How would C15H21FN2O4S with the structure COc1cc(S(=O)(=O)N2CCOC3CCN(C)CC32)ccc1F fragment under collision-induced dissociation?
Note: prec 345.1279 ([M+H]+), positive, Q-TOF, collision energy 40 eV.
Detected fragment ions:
83.073 39 C5H9N+
96.081 100 C6H10N+
125.040 90 C7H6FO+
137.108 58 C8H13N2+
155.118 36 C8H15N2O+
189.002 55 C7H6FO3S+
232.044 40 C9H11FNO3S+
345.128 52 C15H22FN2O4S+
